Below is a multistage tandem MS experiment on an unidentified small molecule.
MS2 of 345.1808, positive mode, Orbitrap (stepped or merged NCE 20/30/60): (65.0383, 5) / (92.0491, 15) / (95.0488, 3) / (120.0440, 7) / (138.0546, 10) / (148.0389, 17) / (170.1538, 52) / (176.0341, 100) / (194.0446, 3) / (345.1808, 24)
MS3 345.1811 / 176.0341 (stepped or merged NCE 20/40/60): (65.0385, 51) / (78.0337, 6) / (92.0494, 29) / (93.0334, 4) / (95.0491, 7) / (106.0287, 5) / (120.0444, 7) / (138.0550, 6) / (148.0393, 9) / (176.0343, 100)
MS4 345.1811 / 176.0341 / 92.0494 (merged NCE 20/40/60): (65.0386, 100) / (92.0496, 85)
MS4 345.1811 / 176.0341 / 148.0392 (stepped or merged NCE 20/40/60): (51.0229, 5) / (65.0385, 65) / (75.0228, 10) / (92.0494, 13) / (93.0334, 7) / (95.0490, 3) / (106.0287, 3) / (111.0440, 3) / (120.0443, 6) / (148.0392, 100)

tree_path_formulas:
C19H25N2O4+, minus C10H19NO gives C9H6NO3+, minus C3O3 gives C6H6N+
C19H25N2O4+, minus C10H19NO gives C9H6NO3+, minus CO gives C8H6NO2+
adduct: [M+H]+
formula: C19H24N2O4
smiles: C1(C2CCCN(C(=O)c3cccc4c3NC(=O)CO4)C2)CCOCC1
